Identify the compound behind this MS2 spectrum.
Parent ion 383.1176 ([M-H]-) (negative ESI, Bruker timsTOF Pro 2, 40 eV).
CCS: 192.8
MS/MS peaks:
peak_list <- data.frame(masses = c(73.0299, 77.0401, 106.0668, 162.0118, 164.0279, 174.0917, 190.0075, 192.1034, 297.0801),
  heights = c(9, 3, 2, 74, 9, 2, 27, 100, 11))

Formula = C21H21ClN2O3
Smiles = CC(CN(Cc1ccccc1)C(=O)Cc1c[nH]c2cc(Cl)ccc12)C(=O)O
